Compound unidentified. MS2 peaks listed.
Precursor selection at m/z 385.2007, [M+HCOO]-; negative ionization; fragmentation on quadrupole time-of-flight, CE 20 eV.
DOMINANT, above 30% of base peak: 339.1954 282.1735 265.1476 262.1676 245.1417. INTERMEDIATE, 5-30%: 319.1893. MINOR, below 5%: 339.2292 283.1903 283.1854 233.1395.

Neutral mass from [M+HCOO]-: 385.2007 - 44.9982 = 340.2025 Da.
Of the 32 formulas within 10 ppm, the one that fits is C15H25FN6O2 (+0.6 ppm, RDBE 6).
MS2 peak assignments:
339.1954 C15H24FN6O2-, loss of formic acid from the adduct (CH2O2)
282.1735 C13H21FN5O-, loss of C3H5NO3
265.1476 C13H18FN4O-, loss of C3H8N2O3
262.1676 C13H20N5O-, loss of C3H6FNO3
245.1417 C10H18FN4O2-, loss of C6H8N2O2
Cleavage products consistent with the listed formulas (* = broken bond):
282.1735 *NCCC(=O)NCC1CC(F)CN1Cc1ccnn1C
265.1476 *CCC(=O)NCC1CC(F)CN1Cc1ccnn1C
262.1676 *NCCC(=O)NCC1CC(*)CN1Cc1ccnn1C
245.1417 *N1CC(F)CC1CNC(=O)CCNC(=O)NC
The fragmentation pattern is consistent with CNC(=O)NCCC(=O)NCC1CC(F)CN1Cc1ccnn1C, formula C15H25FN6O2.
